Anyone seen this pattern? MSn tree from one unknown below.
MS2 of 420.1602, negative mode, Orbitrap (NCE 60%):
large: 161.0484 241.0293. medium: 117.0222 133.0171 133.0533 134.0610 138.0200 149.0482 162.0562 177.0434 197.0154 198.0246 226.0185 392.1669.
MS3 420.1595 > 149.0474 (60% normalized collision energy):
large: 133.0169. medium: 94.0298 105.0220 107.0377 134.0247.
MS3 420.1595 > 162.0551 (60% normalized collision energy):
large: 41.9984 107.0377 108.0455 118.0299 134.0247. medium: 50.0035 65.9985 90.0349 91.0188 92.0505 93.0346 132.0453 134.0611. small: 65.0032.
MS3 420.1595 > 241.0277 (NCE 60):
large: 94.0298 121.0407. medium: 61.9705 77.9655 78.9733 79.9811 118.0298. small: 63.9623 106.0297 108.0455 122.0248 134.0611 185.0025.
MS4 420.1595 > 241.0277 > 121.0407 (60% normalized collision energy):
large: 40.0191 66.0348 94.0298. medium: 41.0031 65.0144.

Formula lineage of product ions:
C20H26N3O5S- -(C12H19N2O3S)-> C8H7NO2-
C20H26N3O5S- -(C11H18N2O3S)-> C9H8NO2-
C20H26N3O5S- -(C11H17NO)-> C9H9N2O4S-
- Which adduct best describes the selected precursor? [M-H]-
- Which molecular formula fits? C20H27N3O5S
- Candidate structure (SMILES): CC1Oc2ccc(S(=O)(=O)N3CCC(C(=O)NC4CCCC4)CC3)cc2NC1=O
